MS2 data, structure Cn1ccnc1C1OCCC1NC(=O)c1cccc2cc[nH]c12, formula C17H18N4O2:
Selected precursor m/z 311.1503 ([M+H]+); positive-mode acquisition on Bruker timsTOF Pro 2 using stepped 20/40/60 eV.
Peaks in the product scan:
strong, above 30% of base peak: [116.050 [C8H6N+]	144.046 [C9H6NO+]	311.151 [C17H19N4O2+]]
medium, 5-30%: [89.039	123.093 [C7H11N2+]	150.104 [C8H12N3+]	168.114 [C8H14N3O+]	293.140 [C17H17N4O+]]
weak, below 5%: [83.061 [C4H7N2+]	138.104 [C7H12N3+]	238.098]
